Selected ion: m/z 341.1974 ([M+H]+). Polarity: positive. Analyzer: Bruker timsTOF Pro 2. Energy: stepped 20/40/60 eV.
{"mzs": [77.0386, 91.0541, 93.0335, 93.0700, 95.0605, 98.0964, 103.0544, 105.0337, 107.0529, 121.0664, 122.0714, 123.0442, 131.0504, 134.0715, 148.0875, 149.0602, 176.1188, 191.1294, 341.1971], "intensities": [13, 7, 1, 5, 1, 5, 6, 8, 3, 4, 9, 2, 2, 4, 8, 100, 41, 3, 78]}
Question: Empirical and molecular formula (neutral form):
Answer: C19H24N4O2
Question: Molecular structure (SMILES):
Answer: Cc1ccc(N2CCCC(NCc3cccc4c3OCCO4)C2)nn1
